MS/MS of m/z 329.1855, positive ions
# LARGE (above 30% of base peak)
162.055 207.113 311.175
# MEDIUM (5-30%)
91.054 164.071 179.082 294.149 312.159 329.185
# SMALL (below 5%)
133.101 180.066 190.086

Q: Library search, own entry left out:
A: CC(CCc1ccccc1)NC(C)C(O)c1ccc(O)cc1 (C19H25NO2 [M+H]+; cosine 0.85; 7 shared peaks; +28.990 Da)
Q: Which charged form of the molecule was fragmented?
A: [M+H]+
Q: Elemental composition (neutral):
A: C19H24N2O3
Q: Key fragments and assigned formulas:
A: 311.175 C19H23N2O2+; 294.149 C19H20NO2+; 207.113 C11H15N2O2+; 179.082 C9H11N2O2+; 162.055 C9H8NO2+
Q: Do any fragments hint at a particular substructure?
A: 91.054 = benzyl/tropylium
Q: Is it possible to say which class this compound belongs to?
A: Benzene and substituted derivatives / Benzoic acids and derivatives
Q: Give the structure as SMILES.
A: CC(CCc1ccccc1)NCC(O)c1ccc(O)c(C(N)=O)c1
Q: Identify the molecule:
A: labetalol
Q: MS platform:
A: Orbitrap ID-X
Q: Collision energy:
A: 20% (normalized)
